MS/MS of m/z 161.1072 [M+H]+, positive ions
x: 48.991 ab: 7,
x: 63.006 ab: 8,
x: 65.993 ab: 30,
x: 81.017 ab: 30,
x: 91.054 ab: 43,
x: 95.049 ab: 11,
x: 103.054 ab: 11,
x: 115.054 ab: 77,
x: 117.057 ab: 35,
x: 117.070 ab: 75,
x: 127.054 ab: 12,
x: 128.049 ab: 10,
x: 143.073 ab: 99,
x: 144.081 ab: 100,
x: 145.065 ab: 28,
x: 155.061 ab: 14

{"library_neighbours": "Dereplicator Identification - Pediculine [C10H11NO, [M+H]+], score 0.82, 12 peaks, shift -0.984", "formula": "C10H12N2", "precursor_ion": "C10H13N2+", "fragments": "144.081 C10H10N+; 143.073 C10H9N+; 115.054 C9H7+", "class": "Indoles and derivatives / Tryptamines and derivatives", "smiles": "NCCc1c[nH]c2ccccc12", "name": "tryptamine", "reported_from": "Catharanthus roseus, Tabernaemontana divaricata and 17 more", "instrument": "Orbitrap ID-X", "collision_energy": "NCE 60"}
